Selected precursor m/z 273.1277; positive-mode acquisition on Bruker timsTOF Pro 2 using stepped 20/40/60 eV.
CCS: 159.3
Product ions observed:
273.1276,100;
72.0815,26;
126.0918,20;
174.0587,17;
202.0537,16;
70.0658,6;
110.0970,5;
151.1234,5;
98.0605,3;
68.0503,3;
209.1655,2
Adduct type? [M+H]+. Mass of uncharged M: 272.1195. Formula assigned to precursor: C12H21N2O3S+. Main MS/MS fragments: 174.0587 C7H12NO2S+; 126.0918 C7H12NO+; 72.0815 C4H10N+. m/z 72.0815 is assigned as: C4H10N+. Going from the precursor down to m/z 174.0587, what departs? C5H9NO. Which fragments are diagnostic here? 70.0658 = pyrrolinium (proline/pyrrolidine immonium). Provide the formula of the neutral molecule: C12H20N2O3S. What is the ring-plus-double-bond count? 4. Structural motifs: amide; sulfonamide; pyrrolidine. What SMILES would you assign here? O=C(C1CCN(S(=O)(=O)C2CC2)C1)N1CCCC1.
